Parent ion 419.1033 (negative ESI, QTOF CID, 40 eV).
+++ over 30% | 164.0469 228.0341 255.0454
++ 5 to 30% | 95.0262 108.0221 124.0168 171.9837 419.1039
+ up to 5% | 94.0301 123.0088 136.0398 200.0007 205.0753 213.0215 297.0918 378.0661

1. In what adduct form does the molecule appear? [M-H]-
2. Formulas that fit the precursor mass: C10H22ClFN8O5S (-0.2 ppm), C18H20N4O6S (+0.5 ppm), C16H22FN2O8P (+1.9 ppm), C15H26F2O7S2 (+4.2 ppm); 235 CHNOPSFCl formulas within 10 ppm
3. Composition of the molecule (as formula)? C18H20N4O6S
4. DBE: 11
5. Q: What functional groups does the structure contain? amide; sulfonamide; benzene ring; piperazine
6. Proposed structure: O=C(c1ccc(=O)[nH]n1)N1CCN(S(=O)(=O)c2ccc3c(c2)OCCCO3)CC1
7. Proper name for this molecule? 6-[4-(3,4-dihydro-2H-1,5-benzodioxepine-7-sulfonyl)piperazine-1-carbonyl]-2,3-dihydropyridazin-3-one
